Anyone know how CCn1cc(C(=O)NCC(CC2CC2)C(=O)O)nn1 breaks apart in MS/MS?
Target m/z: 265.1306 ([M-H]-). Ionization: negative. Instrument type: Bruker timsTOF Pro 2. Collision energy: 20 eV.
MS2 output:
strong (>30%): 111.0562 142.0871 [C7H12NO2-] 265.1310 [C12H17N4O3-]
medium (5-30%): 139.0622 [C5H7N4O-] 166.0873 193.1345
weak (<5%): 113.0596 [C6H9O2-] 164.0955
CCS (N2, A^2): 169.7
